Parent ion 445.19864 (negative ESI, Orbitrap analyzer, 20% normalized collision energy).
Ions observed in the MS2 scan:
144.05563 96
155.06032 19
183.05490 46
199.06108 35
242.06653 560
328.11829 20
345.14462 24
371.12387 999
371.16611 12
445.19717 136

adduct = [M-H]-
formula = C24H26N6O3
smiles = CC(C)(C)OC(=O)NC(Cc1c[nH]c2ccccc12)C(=O)NNc1ncnc2ccccc12
